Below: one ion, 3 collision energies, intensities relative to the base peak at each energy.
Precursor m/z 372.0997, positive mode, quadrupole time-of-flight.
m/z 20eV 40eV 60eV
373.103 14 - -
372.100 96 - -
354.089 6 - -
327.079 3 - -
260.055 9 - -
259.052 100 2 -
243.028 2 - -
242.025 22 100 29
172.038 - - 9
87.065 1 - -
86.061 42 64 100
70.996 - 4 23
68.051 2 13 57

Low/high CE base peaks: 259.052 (C11H10F3N2S+) / 86.061 (C4H8NO+).
ADDUCT	[M+H]+
FRAGMENTS	259.052 C11H10F3N2S+, 242.025 C11H7F3NS+, 86.061 C4H8NO+, 68.051 C4H6N+
FORMULA	C16H16F3N3O2S
SMILES	s1cc(CNC(=O)C2CC(O)CN2)nc1-c1ccc(C(F)(F)F)cc1
NAME	4-hydroxy-N-({2-[4-(trifluoromethyl)phenyl]-1,3-thiazol-4-yl}methyl)pyrrolidine-2-carboxamide
